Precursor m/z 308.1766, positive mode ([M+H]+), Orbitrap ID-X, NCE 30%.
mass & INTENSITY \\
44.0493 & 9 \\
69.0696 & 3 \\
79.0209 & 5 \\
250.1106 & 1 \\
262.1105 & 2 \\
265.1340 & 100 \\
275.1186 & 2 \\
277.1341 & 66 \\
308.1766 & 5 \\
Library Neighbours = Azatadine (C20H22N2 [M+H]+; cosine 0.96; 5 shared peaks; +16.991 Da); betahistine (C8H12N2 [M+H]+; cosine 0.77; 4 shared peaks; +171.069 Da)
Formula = C19H21N3O
Fragments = 277.1341 C18H17N2O+; 265.1340 C17H17N2O+; 44.0493 C2H6N+
Neutral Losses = CH5N (methylamine) to 277.1341
Class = Benzazepines
Smiles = CN1CCC(=C2c3ccccc3CCn3c(C=O)cnc32)CC1
Name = Alcaftadine
